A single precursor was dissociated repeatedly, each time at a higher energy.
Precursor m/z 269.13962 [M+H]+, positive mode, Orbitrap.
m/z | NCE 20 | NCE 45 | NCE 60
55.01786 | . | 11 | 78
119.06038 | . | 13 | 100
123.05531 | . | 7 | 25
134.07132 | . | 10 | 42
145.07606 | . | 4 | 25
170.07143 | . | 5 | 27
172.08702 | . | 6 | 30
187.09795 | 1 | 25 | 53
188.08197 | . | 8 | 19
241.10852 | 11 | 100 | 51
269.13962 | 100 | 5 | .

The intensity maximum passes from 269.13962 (C15H17N4O+) at low energy to 119.06038 (C7H7N2+) at high energy.
1. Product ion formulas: 241.10852 C13H13N4O+; 187.09795 C10H11N4+; 145.07606 C9H9N2+; 123.05531 C6H7N2O+; 119.06038 C7H7N2+
2. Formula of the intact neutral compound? C15H16N4O
3. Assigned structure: c1ccc2c(c1)ncn2CCc1noc(C2CCC2)n1
